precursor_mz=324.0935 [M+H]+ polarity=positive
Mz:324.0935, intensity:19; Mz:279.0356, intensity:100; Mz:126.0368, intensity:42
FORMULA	C15H18ClN3OS
FRAGMENTS	279.0356 C13H12ClN2OS+; 126.0368 C6H8NS+
NEUTRAL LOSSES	C2H7N (dimethylamine or ethylamine) to 279.0356
SMILES	CN(C)C(CNC(=O)Nc1ccc(Cl)cc1)c1cccs1
INSTRUMENT	Orbitrap ID-X
COLLISION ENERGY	15% (normalized)
